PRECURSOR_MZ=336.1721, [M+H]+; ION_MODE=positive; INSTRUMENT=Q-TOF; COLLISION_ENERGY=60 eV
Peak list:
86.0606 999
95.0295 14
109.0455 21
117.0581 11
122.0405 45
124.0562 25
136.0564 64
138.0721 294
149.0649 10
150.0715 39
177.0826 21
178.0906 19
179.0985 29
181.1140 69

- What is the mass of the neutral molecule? 335.1645
- Molecular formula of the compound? C17H22FN3O3
- Substructure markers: 109.0455 = fluorobenzyl
- Report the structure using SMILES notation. c1cc(F)cc(N2CCN(C(=O)C3CN(C(C)=O)CCO3)CC2)c1
